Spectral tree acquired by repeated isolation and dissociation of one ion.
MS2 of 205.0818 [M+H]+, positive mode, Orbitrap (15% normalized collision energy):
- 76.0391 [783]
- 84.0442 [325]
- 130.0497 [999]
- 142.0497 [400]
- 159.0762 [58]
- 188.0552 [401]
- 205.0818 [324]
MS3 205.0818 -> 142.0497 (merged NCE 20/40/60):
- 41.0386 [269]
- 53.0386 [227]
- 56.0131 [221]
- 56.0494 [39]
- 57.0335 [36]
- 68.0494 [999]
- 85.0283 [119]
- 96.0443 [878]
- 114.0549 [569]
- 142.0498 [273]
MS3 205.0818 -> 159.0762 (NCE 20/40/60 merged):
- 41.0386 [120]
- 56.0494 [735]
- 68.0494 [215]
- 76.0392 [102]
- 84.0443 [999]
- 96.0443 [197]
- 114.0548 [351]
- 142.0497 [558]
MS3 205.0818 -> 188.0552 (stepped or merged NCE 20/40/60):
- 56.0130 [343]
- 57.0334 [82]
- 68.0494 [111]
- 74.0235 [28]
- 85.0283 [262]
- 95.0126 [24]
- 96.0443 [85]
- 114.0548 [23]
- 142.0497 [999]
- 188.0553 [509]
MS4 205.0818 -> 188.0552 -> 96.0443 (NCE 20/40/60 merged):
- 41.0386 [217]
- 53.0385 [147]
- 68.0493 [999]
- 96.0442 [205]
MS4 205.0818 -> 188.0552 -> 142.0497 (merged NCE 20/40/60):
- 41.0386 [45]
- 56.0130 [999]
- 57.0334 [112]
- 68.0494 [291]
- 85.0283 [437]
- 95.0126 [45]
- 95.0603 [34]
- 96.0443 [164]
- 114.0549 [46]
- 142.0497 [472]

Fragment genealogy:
C7H13N2O5+ -(CH5NO2)-> C6H8NO3+
C7H13N2O5+ -(CH2O2)-> C6H11N2O3+
C7H13N2O5+ -(H3N)-> C7H10NO5+ -(C2H4O4)-> C5H6NO+
C7H13N2O5+ -(H3N)-> C7H10NO5+ -(CH2O2)-> C6H8NO3+
What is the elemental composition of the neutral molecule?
C7H12N2O5
Compound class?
Organic acids and derivatives / Carboxylic acids and derivatives
Biosynthetic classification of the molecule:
Amino acids and Peptides; Small peptides; Dipeptides
Deduced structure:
NC(CCC(=O)NCC(=O)O)C(=O)O
Compound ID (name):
gamma-Glu-Gly
